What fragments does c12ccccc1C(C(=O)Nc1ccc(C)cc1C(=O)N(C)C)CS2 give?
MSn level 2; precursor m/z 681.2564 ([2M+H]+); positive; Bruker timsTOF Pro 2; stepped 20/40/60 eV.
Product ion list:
Mass	296.074	162.057	135.027
height	100	23	15
